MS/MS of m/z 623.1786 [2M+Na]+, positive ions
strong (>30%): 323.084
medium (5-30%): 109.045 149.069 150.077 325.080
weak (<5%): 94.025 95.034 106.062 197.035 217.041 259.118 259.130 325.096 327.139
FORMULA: C13H17FN2O3S
FRAGMENTS: 323.084 C13H17FN2NaO3S+; 149.069 C6H10N2NaO+; 109.045 C7H6F+
DIAGNOSTIC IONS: 109.045 = fluorobenzyl
SMILES: NC(=O)C1CCCN(S(=O)(=O)Cc2ccc(F)cc2)C1
INSTRUMENT: Bruker timsTOF Pro 2
COLLISION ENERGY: 60 eV
CCS: 234.7
